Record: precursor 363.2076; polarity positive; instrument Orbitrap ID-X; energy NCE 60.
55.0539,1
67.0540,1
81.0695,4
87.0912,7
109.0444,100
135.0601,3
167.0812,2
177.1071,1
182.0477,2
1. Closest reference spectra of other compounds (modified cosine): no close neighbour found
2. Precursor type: [M+H]+
3. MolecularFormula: C20H27FN2O3
4. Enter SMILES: CC(O)C(=O)N1CCN(C(=O)C2(c3ccc(F)cc3)CCCCC2)CC1
